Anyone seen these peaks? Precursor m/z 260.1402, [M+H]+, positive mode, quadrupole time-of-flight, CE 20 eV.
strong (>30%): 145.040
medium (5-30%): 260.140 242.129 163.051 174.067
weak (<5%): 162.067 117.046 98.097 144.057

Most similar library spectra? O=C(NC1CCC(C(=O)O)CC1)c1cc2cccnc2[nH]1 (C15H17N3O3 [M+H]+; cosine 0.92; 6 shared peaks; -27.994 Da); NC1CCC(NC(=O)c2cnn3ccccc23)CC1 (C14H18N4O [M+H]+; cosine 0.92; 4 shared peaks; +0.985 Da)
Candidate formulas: C9H20F3N3S (-0.3 ppm), C12H22NO3P (-3.1 ppm), C14H17N3O2 (+3.3 ppm); 13 CHNOPSFCl formulas within 10 ppm
Top-ranked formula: C14H17N3O2
Annotated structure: C1(C(O)CNC(=O)c2cc3cccnc3[nH]2)CCC1
Assigned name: N-(2-cyclobutyl-2-hydroxyethyl)-1H-pyrrolo[2,3-b]pyridine-2-carboxamide
